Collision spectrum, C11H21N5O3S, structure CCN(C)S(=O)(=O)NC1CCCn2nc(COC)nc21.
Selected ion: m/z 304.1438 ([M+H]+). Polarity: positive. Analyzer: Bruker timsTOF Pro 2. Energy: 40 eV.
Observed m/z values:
Peak m/z  Height  annotation
135.080  0.08
136.087  0.09  C7H10N3+
149.083  0.04  C7H9N4+
166.098  0.04  C8H12N3O+
213.045  1.00  C7H9N4O2S+
